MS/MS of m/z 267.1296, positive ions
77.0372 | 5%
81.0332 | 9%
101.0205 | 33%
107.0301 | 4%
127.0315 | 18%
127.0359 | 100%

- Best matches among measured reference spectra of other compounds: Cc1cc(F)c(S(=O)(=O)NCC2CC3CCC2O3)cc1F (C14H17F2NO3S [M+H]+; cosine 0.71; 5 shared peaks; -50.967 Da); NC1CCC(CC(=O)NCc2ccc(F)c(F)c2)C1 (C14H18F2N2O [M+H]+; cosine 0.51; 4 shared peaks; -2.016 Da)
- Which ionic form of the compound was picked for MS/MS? [M+H-CH3OH]+
- Which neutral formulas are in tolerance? C12H27ClN2O2S (+1.2 ppm), C15H20F2N2O2 (-2.5 ppm), C10H18N8O3 (-5.5 ppm), C13H19F5N2 (+5.7 ppm), C13H28ClO3P (+7.0 ppm); 27 CHNOPSFCl formulas within 10 ppm
- Elemental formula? C15H20F2N2O2
- Identify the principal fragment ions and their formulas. 127.0359 C7H5F2+, 81.0332 C5H5O+, 77.0372 C6H5+
- Which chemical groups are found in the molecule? amide, methoxy, tertiary amine, benzene ring, pyrrolidine, aryl fluoride
- Report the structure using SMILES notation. CNC(=O)C1(COC)CCCN1Cc1cc(F)ccc1F
- Name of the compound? 1-[(2,5-difluorophenyl)methyl]-2-(methoxymethyl)-N-methylpyrrolidine-2-carboxamide
- Instrument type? Bruker timsTOF Pro 2
- Energy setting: 60 eV
- CCS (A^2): 154.1
